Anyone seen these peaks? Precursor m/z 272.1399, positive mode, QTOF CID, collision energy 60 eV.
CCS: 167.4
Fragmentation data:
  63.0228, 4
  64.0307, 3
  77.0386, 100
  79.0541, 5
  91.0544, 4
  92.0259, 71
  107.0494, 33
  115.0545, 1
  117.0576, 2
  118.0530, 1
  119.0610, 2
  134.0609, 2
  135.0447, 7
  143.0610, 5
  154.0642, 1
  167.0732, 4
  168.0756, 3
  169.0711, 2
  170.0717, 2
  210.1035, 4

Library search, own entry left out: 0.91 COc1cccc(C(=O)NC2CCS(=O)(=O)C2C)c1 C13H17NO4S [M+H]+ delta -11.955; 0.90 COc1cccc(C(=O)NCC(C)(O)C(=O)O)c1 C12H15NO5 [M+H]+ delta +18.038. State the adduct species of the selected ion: [M+H]+. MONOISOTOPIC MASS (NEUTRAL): 271.1321. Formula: C15H17N3O2. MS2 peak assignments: 135.0447 C8H7O2+; 107.0494 C7H7O+; 92.0259 C4H2N3+; 79.0541 C6H7+; 77.0386 C6H5+. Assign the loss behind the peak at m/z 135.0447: C7H11N3. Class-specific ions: 135.0447 = methylenedioxybenzyl or methoxybenzoyl, 77.0386 = phenyl. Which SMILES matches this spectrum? C1(c2n[nH]c(NC(=O)c3cccc(OC)c3)c2C)CC1.
